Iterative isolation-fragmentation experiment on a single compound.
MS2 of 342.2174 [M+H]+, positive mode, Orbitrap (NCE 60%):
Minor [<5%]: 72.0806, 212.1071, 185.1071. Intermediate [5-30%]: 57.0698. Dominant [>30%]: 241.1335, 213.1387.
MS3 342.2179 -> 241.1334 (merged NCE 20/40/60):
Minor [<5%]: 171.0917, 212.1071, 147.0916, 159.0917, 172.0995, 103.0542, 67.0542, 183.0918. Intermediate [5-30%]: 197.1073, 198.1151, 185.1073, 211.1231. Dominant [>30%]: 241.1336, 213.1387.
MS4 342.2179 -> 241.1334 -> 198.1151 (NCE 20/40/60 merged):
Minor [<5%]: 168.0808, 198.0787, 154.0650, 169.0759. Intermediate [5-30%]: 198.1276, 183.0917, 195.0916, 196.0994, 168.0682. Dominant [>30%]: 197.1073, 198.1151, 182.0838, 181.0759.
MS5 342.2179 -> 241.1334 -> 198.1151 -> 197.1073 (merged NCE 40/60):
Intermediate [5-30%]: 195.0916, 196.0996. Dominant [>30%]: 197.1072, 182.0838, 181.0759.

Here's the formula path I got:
C20H28N3O2+ -(C5H11NO)-> C15H17N2O+ -(C2H3O)-> C13H14N2+ -(H)-> C13H13N2+
- From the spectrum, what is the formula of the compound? C20H27N3O2
- Resolved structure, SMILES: Cc1cc2c(cc1C)N(CC(=O)NC(C)(C)C)C(=O)C1CCCC1=N2
